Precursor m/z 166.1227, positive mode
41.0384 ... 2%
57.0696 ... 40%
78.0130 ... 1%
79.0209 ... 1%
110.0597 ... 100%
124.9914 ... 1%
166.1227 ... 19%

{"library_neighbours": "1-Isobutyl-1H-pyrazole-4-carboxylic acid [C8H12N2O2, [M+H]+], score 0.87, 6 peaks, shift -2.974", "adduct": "[M+H]+", "candidate_formulas": "C10H15NO (+0.4 ppm)", "formula": "C10H15NO", "fragments": "110.0597 C6H8NO+; 57.0696 C4H9+", "name": "2-(2-methylpropoxy)aniline", "smiles": "c1(N)ccccc1OCC(C)C", "instrument": "Orbitrap ID-X", "collision_energy": "15% (normalized)"}
